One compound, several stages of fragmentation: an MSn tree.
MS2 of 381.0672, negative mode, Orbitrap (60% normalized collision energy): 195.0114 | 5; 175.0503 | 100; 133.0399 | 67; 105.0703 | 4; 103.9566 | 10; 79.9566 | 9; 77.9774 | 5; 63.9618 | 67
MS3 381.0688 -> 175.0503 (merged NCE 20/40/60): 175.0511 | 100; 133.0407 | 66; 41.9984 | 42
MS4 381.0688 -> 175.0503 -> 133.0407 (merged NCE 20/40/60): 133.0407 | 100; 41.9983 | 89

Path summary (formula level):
C17H18ClN2O4S- -(C8H11ClO2S)-> C9H7N2O2- -(C2H2O)-> C7H5N2O-
Ion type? [M+Cl]-. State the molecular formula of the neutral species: C17H18N2O4S. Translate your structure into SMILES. CC(=O)Nc1cccc(NC(=O)CS(=O)(=O)Cc2ccccc2)c1.
